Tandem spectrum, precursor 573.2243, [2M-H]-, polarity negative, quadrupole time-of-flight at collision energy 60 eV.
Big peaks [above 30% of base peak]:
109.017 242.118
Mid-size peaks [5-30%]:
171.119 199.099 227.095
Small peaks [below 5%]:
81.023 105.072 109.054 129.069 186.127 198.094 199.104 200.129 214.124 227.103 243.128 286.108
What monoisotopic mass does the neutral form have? 287.1158. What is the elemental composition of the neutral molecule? C16H17NO4. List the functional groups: carboxylic acid, amide, benzene ring, furan. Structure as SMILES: Cc1cccc(C(C)(C)NC(=O)c2cc(C(=O)O)co2)c1.
